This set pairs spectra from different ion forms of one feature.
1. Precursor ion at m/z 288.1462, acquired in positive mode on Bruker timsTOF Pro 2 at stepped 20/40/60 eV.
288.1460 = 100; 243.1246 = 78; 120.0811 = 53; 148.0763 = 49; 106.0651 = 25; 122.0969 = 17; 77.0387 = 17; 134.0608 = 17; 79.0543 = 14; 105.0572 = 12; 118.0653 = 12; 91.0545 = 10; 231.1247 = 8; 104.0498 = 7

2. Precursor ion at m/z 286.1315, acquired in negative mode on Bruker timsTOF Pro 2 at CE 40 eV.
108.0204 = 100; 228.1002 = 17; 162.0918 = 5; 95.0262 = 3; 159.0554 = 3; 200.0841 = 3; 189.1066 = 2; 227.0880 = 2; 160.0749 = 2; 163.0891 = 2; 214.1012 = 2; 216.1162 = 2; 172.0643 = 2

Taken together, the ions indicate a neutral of 287.1389 from 288.1462 as [M+H]+; 287.1388 from 286.1315 as [M-H]-.
1. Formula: C14H17N5O2
2. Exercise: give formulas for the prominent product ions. from the [M+H]+ precursor, 243.1246 C13H15N4O+, 148.0763 C9H10NO+, 122.0969 C8H12N+, 120.0811 C8H10N+, 106.0651 C7H8N+
3. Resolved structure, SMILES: NC(=O)Cn1cc(NC(=O)c2cccc(N(C)C)c2)cn1
